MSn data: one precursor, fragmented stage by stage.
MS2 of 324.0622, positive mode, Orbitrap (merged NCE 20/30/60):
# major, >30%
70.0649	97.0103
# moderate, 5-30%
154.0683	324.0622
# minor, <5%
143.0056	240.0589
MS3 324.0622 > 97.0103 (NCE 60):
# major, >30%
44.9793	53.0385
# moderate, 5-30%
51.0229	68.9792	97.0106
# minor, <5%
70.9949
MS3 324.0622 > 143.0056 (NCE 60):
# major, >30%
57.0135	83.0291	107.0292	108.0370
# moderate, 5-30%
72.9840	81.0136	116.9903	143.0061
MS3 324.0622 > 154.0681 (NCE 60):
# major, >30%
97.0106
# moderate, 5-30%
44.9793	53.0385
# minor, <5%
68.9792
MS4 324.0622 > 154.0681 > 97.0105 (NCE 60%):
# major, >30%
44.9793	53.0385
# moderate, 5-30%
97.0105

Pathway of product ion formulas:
C16H16ClFNOS+ -(C11H11ClFNO)-> C5H5S+
C16H16ClFNOS+ -(C9H11NOS)-> C7H5ClF+
C16H16ClFNOS+ -(C8H4ClFO)-> C8H12NS+ -(C3H7N)-> C5H5S+
adduct	[M+H]+
formula	C16H15ClFNOS
smiles	O=C(Cc1c(F)cccc1Cl)N(Cc1ccsc1)C1CC1
